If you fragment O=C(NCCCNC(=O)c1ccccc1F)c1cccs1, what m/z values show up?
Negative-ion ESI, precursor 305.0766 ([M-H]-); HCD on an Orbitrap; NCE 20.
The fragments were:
201.0660: 100%
305.0747: 77%
41.9980: 47%
209.0381: 23%
82.9954: 11%
156.0115: 6%
221.0714: 4%
